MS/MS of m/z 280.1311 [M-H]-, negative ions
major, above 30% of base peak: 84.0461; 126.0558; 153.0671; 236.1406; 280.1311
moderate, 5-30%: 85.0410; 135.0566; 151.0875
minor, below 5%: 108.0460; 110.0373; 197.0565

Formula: C13H19N3O4
Fragments: 236.1406 C12H18N3O2-, 151.0875 C8H11N2O-, 135.0566 C7H7N2O-, 126.0558 C6H8NO2-, 84.0461 C4H6NO-
Neutral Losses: CO2 (carbon dioxide) to 236.1406
Groups: carboxylic acid; amide
Smiles: CC(NC(=O)C1(C(=O)O)CC1)c1nc(C(C)(C)C)no1
Instrument: Bruker timsTOF Pro 2
Collision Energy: 20 eV
Ccs: 175.9
